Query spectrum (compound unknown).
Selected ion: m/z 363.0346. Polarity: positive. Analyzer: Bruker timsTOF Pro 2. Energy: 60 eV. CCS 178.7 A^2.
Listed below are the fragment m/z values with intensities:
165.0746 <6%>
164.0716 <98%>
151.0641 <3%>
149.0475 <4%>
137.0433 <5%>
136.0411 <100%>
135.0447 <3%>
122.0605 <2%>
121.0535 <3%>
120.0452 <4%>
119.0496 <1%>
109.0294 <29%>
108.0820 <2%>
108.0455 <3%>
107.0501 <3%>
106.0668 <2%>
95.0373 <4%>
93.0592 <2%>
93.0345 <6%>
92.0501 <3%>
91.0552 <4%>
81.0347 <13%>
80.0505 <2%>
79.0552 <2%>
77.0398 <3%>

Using [M+H]+, the arithmetic 363.0346 - 1.0073 gives 362.0273 Da for M.
The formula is C16H15BrN2O3 (+2.0 ppm, RDBE 10).
Taking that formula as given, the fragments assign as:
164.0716 C9H10NO2+, loss of C7H6BrNO
136.0411 C7H6NO2+, loss of C9H10BrNO
109.0294 C6H5O2+, loss of C10H11BrN2O
93.0345 C6H5O+, loss of C10H11BrN2O2
81.0347 C5H5O+, loss of C11H11BrN2O2
Here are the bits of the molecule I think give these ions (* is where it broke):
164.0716 *CNc1cccc2c1OCCO2
Compound: O=C(CNc1cccc2c1OCCO2)Nc1ccc(Br)cc1; Formula: C16H15BrN2O3
